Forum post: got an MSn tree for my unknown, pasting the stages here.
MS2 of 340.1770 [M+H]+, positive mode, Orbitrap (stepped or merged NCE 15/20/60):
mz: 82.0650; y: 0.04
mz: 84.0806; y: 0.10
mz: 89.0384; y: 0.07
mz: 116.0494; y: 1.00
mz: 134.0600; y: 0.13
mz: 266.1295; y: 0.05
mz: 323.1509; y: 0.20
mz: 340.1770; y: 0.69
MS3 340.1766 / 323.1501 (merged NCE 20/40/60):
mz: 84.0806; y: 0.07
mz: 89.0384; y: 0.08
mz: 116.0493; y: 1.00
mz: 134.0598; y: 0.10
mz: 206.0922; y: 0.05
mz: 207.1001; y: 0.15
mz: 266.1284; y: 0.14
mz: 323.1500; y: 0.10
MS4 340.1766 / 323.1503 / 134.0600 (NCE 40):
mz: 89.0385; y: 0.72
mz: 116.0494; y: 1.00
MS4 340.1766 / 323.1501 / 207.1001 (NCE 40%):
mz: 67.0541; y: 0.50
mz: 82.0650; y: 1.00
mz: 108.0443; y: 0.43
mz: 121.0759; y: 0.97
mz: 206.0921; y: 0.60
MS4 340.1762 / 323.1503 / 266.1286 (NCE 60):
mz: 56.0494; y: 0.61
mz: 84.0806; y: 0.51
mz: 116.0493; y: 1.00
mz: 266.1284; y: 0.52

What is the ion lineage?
C18H22N5O2+, minus H3N gives C18H19N4O2+, minus C8H6N gives C10H13N3O2+
C18H22N5O2+, minus H3N gives C18H19N4O2+, minus C2H3NO gives C16H16N3O+
1. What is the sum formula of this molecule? C18H21N5O2
2. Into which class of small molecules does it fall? Benzene and substituted derivatives / Benzonitriles
3. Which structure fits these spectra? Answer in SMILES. C1CCC(N)CN1c1cc(=O)n(C)c(=O)n1Cc1ccccc1C#N
4. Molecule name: Alogliptin
